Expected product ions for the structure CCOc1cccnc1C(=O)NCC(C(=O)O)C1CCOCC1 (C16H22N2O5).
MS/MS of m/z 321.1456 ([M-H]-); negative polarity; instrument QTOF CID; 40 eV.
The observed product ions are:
143.071 3
137.035 100
125.061 6
119.025 8
94.030 16
